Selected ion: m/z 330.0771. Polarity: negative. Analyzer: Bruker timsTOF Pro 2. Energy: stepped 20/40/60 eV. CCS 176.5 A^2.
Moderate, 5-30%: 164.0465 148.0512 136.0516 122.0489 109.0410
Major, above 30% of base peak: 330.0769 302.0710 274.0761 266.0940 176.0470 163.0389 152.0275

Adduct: [M-H]-
Neutral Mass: 331.0836
Precursor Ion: C15H13ClN5O2-
Formula: C15H14ClN5O2
Rdbe: 11
Smiles: Cc1cn2nnc(C(=O)NCCc3ccccc3Cl)c2c(=O)[nH]1
